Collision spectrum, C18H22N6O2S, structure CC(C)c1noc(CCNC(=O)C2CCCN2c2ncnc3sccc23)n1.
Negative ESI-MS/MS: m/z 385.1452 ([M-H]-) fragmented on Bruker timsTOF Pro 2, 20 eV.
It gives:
30-100%: m/z 204.0606 [C10H10N3S-]	247.0667 [C11H11N4OS-]	385.1463 [C18H21N6O2S-]
5-30%: m/z 125.0721 [C6H9N2O-]
0-5%: m/z 248.0634
Collision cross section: 195.1
